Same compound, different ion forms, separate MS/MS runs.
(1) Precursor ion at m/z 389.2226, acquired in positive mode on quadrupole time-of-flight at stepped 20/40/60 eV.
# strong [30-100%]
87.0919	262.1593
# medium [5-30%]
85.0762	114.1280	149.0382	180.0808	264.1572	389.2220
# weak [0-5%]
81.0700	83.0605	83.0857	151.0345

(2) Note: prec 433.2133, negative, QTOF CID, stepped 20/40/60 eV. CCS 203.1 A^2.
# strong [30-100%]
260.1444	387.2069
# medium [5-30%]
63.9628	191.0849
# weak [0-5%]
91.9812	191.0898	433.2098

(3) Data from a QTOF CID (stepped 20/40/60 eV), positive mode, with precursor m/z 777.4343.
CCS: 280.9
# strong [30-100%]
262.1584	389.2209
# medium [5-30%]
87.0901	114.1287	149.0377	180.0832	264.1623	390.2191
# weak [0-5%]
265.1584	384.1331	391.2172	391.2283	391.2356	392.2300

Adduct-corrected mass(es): 388.2153 from 389.2226 as [M+H]+, 388.2151 from 433.2133 as [M+HCOO]-, 388.2135 from 777.4343 as [2M+H]+.
Q: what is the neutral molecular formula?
C17H32N4O4S
List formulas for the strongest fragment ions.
from the [M+HCOO]- precursor, 387.2069 C17H31N4O4S-, 260.1444 C11H22N3O2S-, 191.0849 C7H15N2O2S-, 91.9812 CH2NO2S-, 63.9628 O2S-
Structure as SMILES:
CN(C1CCCCC1)S(=O)(=O)N1CCN(C(=O)NC2CCOCC2)CC1
